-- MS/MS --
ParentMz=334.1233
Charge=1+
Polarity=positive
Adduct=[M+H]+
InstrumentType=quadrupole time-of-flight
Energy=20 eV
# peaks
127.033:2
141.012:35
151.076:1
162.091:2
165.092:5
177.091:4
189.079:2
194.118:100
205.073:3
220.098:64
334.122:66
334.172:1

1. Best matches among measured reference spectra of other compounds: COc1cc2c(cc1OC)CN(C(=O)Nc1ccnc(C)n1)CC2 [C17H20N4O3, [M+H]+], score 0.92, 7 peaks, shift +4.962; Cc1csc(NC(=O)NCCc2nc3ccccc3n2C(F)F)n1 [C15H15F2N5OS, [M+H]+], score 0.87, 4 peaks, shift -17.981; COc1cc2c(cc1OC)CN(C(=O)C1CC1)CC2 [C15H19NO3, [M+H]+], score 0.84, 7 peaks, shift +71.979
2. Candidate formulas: C9H19N9OS2 (+1.9 ppm), C16H19N3O3S (+3.9 ppm), C15H22Cl2FN3 (-4.4 ppm), C14H21F2N3S2 (+4.6 ppm), C17H12FN7 (+6.6 ppm); 67 CHNOPSFCl formulas within 10 ppm
3. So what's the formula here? C16H19N3O3S
4. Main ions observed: 220.098 C12H14NO3+; 205.073 C11H11NO3+; 194.118 C11H16NO2+; 177.091 C11H13O2+; 165.092 C10H13O2+; 141.012 C5H5N2OS+
5. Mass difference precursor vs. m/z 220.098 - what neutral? C4H6N2S
6. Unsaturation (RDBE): 9
7. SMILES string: c1c2c(cc(OC)c1OC)CCN(C(=O)Nc1nc(C)cs1)C2
